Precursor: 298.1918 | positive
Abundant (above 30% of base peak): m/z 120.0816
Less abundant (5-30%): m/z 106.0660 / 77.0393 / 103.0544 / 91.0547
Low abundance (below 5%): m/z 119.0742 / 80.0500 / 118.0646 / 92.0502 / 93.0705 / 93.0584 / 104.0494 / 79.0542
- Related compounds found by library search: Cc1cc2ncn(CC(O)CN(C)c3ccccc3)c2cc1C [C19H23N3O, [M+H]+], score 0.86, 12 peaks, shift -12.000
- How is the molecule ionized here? [M+H]+
- Anyone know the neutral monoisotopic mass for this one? 297.1841
- Which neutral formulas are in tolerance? C18H23N3O (+1.4 ppm), C13H29FNO3P (-8.0 ppm), C12H28ClN3O3 (+8.8 ppm), C15H27N3OS (-10.0 ppm); 16 CHNOPSFCl formulas within 10 ppm
- Provide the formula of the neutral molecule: C18H23N3O
- Note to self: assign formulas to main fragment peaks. 120.0816 C8H10N+; 119.0742 C8H9N+; 106.0660 C7H8N+; 103.0544 C8H7+; 91.0547 C7H7+; 80.0500 C5H6N+; 77.0393 C6H5+
- Present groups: amide; tertiary amine; benzene ring; pyridine
- SMILES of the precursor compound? Cc1cc(CN(C)C)ccc1NC(=O)CCc1ccncc1
- Any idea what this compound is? N-{4-[(dimethylamino)methyl]-2-methylphenyl}-3-(pyridin-4-yl)propanamide
- Instrument: Bruker timsTOF Pro 2
- Energy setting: 60 eV
- Collision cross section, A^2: 245.1
